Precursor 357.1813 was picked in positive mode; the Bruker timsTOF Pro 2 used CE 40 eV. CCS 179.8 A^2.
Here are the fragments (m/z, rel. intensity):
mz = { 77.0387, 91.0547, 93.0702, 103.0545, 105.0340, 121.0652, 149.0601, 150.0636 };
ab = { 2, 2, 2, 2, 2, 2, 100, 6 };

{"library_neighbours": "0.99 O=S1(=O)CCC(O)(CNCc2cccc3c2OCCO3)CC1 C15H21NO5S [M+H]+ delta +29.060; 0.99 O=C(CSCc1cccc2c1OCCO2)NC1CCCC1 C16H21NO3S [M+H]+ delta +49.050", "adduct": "[M+H]+", "neutral_mass": "356.1736", "candidate_formulas": "C20H24N2O4 (+1.2 ppm), C21H20N6 (-2.6 ppm), C21H25FN2S (+5.0 ppm), C17H28N2O4S (-8.3 ppm); 59 CHNOPSFCl formulas within 10 ppm", "formula": "C20H24N2O4", "precursor_ion": "C20H25N2O4+", "fragments": "149.0601 C9H9O2+", "groups": "methoxy; tertiary amine; benzene ring; pyridine; pyrrolidine", "smiles": "COC1CC(COc2cccnc2)N(Cc2cccc3c2OCCO3)C1"}
